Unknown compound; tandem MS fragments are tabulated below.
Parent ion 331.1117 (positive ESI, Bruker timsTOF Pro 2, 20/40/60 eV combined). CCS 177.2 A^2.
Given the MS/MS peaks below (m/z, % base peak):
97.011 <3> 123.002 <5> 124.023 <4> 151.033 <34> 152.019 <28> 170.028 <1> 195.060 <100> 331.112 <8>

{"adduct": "[M+H]+", "neutral_mass": "330.1038", "formula": "C17H18N2O3S", "smiles": "COc1ccc2c(c1)CN(C(=O)c1csc(C3CC3)n1)CCO2"}
